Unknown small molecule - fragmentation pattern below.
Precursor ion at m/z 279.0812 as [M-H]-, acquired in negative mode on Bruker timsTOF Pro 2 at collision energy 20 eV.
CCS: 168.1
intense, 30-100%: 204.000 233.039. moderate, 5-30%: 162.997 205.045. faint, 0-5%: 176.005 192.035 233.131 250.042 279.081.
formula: C13H16N2O3S
smiles: S(CC(=O)OCC)c1nc2ccc(OCC)cc2[nH]1
name: ethyl 2-[(6-ethoxy-1H-1,3-benzodiazol-2-yl)sulfanyl]acetate
